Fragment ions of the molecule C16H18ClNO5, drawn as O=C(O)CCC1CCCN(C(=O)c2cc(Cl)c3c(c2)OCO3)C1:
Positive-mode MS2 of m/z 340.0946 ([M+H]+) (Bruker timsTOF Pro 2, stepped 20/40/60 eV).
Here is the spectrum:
340.095:19[C16H19ClNO5+] 182.985:100[C8H4ClO3+] 154.990:19[C7H4ClO2+] 99.000:12[C5H4Cl+]
